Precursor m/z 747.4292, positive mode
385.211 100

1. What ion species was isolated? [2M+Na]+
2. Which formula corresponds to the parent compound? C20H30N2O4
3. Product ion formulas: 385.211 C20H30N2NaO4+
4. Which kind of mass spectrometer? Bruker timsTOF Pro 2
5. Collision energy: 40 eV
6. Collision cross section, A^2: 279.5
